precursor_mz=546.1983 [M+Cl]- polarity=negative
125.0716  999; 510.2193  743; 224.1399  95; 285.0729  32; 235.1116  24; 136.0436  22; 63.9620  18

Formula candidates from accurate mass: C23H37N5O4S2 (+0.4 ppm), C20H41ClF3N3O2S2 (+1.6 ppm), C18H32F3N9O3S (-2.3 ppm), C23H32ClF2N7O2 (+2.9 ppm), C22H32F2N7O3P (+3.3 ppm); 138 CHNOPSFCl formulas within 5 ppm. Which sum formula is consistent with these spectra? C23H37N5O4S2. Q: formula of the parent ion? C23H37ClN5O4S2-. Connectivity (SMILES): C(CNCC)S(=O)(=O)NCC1(c2ccccc2)SC(NC(=O)C(C)(C)C)=NN1C(=O)C(C)(C)C. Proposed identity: Litronesib. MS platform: Orbitrap ID-X, MSn scans merged into one pseudo-MS2. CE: merged NCE 15/20/40/60.
